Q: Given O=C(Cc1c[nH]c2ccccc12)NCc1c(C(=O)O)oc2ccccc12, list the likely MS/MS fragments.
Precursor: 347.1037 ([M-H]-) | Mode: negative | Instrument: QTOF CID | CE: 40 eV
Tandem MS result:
STRONG: m/z 117.0349 [C8H5O-], 128.0511 [C9H6N-], 130.0666 [C9H8N-], 303.1154 [C19H15N2O2-]
MEDIUM: m/z 116.0511 [C8H6N-], 119.0504 [C8H7O-], 146.0622 [C9H8NO-], 172.0396 [C10H6NO2-]
